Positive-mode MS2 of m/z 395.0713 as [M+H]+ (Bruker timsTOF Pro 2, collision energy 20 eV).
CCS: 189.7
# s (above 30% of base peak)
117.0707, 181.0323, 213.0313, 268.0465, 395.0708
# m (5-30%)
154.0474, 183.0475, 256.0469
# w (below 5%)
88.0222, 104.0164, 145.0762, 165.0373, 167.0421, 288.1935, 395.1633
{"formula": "C15H17F3N2O3S2", "smiles": "O=C(NCC(F)(F)F)C1CSCN1S(=O)(=O)c1ccc2c(c1)CCC2", "name": "3-(2,3-dihydro-1H-indene-5-sulfonyl)-N-(2,2,2-trifluoroethyl)-1,3-thiazolidine-4-carboxamide"}
